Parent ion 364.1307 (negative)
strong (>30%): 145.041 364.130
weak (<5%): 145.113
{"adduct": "[M-H]-", "candidate_formulas": "C20H25ClFNS (-0.1 ppm), C20H19N3O4 (+1.2 ppm), C21H15N7 (-2.5 ppm), C10H20FN9O3S (-3.9 ppm), C23H21ClFN (+9.1 ppm); 89 CHNOPSFCl formulas within 10 ppm", "formula": "C20H19N3O4", "precursor_ion": "C20H18N3O4-", "smiles": "c12ccc(NC(=O)CCn3ncc(=O)c4ccccc43)cc1OCCCO2", "instrument": "Bruker timsTOF Pro 2", "collision_energy": "20 eV", "ccs": "193.1"}
